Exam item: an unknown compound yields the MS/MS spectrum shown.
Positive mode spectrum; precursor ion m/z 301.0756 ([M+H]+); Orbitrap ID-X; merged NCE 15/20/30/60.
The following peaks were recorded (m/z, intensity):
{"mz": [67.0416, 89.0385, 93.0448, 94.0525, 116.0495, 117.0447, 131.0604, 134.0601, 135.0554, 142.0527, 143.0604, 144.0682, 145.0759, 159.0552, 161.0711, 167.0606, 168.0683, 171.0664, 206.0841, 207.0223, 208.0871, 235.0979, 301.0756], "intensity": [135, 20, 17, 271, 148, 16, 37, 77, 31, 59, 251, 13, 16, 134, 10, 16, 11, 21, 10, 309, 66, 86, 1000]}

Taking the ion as [M+H]+, the neutral mass is 301.0756 - 1.0073 = 300.0683 Da.
5 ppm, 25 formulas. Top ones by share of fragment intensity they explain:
C14H12N4O2S +0.8 ppm, 100%
C12H14FN2O4P +2.7 ppm, 89%
C11H13FN4O3S -3.1 ppm, 90%
C9H7F3N8O -3.9 ppm, 91%
C12H17N2O3PS -4.8 ppm, 89%
Formula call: C14H12N4O2S | +0.8 ppm | RDBE 11
What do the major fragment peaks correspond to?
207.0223 C9H7N2O2S+, loss of C5H6N2
143.0604 C9H7N2+, loss of C5H6N2O2S
142.0527 C9H6N2+, loss of C5H7N2O2S
94.0525 C5H6N2+, loss of C9H7N2O2S
Likely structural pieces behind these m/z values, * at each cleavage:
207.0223 *S(=O)(=O)c1ccc(-n2cccn2)cc1
143.0604 *c1ccc(-n2cccn2)cc1
142.0527 *c1ccc(-n2cccn2)cc1
94.0525 *Nc1ccccn1
The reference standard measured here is 4-(1H-pyrazol-1-yl)-N-(pyridin-2-yl)benzene-1-sulfonamide, C14H12N4O2S, O=S(=O)(Nc1ccccn1)c1ccc(-n2cccn2)cc1.
